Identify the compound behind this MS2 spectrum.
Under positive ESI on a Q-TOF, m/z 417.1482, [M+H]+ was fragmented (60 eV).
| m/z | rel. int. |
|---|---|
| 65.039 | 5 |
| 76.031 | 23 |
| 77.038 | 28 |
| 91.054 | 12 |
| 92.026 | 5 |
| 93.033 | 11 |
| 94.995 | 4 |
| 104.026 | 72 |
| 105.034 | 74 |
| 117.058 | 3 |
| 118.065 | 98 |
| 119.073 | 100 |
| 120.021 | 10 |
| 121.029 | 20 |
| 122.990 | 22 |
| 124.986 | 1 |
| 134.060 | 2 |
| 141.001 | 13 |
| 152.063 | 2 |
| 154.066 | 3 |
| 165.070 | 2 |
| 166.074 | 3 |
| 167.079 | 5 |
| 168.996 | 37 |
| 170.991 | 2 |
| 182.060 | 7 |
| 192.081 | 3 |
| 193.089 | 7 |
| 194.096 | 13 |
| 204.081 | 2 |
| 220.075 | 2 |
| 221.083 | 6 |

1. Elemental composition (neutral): C21H24N2O5S
2. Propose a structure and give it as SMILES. CC(C)(C)NC(=O)COC(=O)c1cccc(S(=O)(=O)N2CCc3ccccc32)c1
